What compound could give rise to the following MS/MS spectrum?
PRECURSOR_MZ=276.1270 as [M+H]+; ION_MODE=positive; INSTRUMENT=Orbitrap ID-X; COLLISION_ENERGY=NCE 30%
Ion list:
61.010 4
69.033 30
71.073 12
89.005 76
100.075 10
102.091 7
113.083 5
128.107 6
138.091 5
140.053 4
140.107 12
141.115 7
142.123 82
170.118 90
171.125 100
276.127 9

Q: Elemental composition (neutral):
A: C12H21NO4S
Q: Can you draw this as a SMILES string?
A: COC1CCN(C(=O)C(C)(C)S(=O)(=O)C2CC2)C1
